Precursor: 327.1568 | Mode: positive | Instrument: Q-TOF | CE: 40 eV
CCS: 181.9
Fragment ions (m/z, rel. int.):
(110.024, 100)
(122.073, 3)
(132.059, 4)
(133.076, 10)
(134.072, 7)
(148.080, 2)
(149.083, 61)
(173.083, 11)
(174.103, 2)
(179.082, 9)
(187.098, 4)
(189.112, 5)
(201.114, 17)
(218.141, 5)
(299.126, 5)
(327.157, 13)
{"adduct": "[M+H]+", "formula": "C16H18N6O2", "smiles": "Cc1cn2nc(NC3CCN(C(=O)c4ncoc4C)C3)ccc2n1"}
